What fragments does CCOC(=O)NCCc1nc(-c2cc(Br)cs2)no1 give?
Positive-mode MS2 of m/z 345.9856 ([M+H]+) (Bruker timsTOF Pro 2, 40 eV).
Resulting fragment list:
- Big peaks: 98.0239; 102.0554
- Mid-size peaks: 70.0289; 124.0097; 153.0243; 167.0124; 202.9276
- Small peaks: 111.0235; 144.0676; 151.0256; 167.0180; 202.9224; 202.9337
Ion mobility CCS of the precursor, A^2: 165.7
